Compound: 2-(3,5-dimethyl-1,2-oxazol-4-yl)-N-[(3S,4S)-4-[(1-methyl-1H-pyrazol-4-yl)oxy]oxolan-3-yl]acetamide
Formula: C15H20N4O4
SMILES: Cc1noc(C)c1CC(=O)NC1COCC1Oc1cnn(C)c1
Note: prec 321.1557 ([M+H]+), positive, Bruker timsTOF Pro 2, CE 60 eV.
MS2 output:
[68.050] 267 C4H6N+
[80.050] 91 C5H6N+
[82.066] 567 C5H8N+
[83.038] 47
[85.077] 48 C4H9N2+
[86.060] 105 C4H8NO+
[94.067] 181 C6H8N+
[95.061] 99 C5H7N2+
[96.045] 141 C5H6NO+
[96.069] 62 C5H8N2+
[97.041] 80 C4H5N2O+
[99.056] 999 C4H7N2O+
[108.045] 68 C6H6NO+
[109.077] 82 C6H9N2+
[110.061] 761 C6H8NO+
[111.056] 547 C5H7N2O+
[112.076] 86 C6H10NO+
[121.077] 53 C7H9N2+
[125.072] 46 C6H9N2O+
[137.073] 57 C7H9N2O+
CCS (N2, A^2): 166.2
